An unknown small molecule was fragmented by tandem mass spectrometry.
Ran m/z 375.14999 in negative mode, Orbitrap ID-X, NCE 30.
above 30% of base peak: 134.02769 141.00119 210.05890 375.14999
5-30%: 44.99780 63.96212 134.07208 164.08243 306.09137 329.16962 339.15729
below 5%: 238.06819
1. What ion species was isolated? [M-H]-
2. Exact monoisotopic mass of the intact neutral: 376.1569
3. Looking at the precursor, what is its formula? C18H23N4O3S-
4. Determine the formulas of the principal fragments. 306.09137 C14H16N3O3S-, 210.05890 C10H12NO2S-, 164.08243 C8H10N3O-, 141.00119 C6H5O2S-, 134.07208 C7H8N3-, 134.02769 C4H8NO2S-, 63.96212 O2S-
5. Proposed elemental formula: C18H24N4O3S
6. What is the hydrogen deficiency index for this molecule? 9
7. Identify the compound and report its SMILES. Cn1cc(CCCNC(=O)c2cccc(S(=O)(=O)N3CCCC3)c2)cn1
